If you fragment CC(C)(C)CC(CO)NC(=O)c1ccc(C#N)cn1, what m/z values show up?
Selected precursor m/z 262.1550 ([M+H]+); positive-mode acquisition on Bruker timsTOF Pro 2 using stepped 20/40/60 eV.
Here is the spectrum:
m/z rel_int Ion
75.0107 0.03 C5HN+
76.0184 0.10 C5H2N+
97.1016 0.14 C7H13+
103.0292 1.00 C6H3N2+
114.1280 0.15 C7H16N+
121.0400 0.04 C6H5N2O+
130.0405 0.11 C7H4N3+
131.0244 0.27 C7H3N2O+
148.0512 0.31 C7H6N3O+
160.0508 0.04 C8H6N3O+
170.0716 0.03 C10H8N3+
188.0824 0.13 C10H10N3O+
226.1352 0.02 C14H16N3+
244.1449 0.46 C14H18N3O+
262.1556 0.06 C14H20N3O2+
